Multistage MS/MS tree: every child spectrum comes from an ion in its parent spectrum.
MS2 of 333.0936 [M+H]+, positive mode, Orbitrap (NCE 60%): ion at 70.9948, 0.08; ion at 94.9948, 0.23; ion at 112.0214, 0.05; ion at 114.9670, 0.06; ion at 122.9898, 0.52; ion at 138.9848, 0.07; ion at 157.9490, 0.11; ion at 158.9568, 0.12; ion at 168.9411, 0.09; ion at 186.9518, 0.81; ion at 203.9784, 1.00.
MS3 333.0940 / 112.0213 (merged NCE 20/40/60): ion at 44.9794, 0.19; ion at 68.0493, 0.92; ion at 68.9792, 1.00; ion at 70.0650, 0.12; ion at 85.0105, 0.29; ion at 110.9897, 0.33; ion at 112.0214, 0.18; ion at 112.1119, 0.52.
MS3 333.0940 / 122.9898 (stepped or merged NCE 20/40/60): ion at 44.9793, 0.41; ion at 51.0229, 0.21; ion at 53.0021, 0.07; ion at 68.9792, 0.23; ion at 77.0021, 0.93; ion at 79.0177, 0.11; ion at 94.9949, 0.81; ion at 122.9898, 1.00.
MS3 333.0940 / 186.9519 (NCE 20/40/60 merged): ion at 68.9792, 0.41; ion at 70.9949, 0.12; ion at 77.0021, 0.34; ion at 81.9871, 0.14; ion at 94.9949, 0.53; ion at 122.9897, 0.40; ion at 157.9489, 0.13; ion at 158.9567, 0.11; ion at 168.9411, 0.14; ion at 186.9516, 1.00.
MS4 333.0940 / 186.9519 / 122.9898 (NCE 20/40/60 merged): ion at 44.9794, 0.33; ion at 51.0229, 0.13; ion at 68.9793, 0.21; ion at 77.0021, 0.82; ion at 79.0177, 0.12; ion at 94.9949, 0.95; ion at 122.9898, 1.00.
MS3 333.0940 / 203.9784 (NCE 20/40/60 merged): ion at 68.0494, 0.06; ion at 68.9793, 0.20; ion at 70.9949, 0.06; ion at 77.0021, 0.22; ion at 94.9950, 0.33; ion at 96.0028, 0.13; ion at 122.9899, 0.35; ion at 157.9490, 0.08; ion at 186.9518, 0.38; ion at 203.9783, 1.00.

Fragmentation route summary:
C13H21N2O4S2+, minus C7H18N2O3S gives C6H3OS+
C13H21N2O4S2+, minus C7H18N2O gives C6H3O3S2+, minus O2S gives C6H3OS+
C13H21N2O4S2+, minus C7H15NO gives C6H6NO3S2+
{"formula": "C13H20N2O4S2", "smiles": "Cc1cc(S(N)(=O)=O)sc1C(=O)N(C)CC1CCCOC1"}
